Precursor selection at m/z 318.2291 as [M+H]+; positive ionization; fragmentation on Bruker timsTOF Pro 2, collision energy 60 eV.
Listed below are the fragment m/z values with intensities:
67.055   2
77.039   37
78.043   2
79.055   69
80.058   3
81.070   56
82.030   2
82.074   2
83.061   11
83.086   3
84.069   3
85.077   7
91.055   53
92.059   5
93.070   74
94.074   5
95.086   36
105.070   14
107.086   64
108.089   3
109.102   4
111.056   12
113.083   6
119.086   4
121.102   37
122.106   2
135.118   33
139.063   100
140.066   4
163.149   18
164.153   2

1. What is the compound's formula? C17H27N5O
2. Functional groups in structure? urea
3. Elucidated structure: Cc1c(NC(=O)NC(C)C23CC4CC(CC(C4)C2)C3)nnn1C
